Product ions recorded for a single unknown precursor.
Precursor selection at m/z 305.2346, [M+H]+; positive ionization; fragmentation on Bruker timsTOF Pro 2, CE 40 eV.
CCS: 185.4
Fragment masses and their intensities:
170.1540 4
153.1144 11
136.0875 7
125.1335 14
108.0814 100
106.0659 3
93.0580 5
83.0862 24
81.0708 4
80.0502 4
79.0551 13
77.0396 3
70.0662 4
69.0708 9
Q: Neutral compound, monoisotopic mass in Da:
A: 304.2263
Q: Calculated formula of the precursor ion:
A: C17H29N4O+
Q: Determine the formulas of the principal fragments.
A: 153.1144 C7H13N4+; 125.1335 C9H17+; 108.0814 C7H10N+; 83.0862 C6H11+; 79.0551 C6H7+
Q: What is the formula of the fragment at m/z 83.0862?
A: C6H11+
Q: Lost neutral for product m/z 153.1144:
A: C10H16O
Q: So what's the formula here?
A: C17H28N4O
Q: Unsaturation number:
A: 6
Q: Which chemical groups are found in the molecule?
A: amide
Q: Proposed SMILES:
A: CC1CC(C(=O)NCc2cn(C3CCC3)nn2)CC(C)(C)C1
